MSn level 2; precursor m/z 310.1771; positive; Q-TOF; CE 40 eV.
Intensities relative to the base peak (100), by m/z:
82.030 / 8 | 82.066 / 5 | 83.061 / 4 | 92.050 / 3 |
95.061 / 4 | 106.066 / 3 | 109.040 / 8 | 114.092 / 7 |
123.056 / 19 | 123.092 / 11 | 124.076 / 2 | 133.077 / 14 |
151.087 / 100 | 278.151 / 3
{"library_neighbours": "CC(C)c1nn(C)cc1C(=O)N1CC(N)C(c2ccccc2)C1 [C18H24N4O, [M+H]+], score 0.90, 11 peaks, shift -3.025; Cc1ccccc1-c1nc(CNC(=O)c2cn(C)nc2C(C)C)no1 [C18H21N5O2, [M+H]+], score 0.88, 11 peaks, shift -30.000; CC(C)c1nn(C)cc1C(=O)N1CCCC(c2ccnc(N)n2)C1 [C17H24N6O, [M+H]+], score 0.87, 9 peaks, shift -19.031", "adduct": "[M+H]+", "candidate_formulas": "C18H22F3N (-2.0 ppm), C15H23N3O4 (+3.1 ppm), C13H25F2N3OS (+3.8 ppm), C15H23F4NO (-5.7 ppm), C9H24N7O3P (+6.5 ppm); 21 CHNOPSFCl formulas within 10 ppm", "formula": "C15H23N3O4", "precursor_ion": "C15H24N3O4+", "fragments": "151.087 C8H11N2O+; 133.077 C8H9N2+; 123.092 C7H11N2+; 114.092 C6H12NO+; 109.040 C5H5N2O+; 83.061 C4H7N2+; 82.066 C5H8N+; 82.030 C4H4NO+", "rdbe": "6", "smiles": "COCC1(C(=O)O)CCCN1C(=O)c1cn(C)nc1C(C)C"}
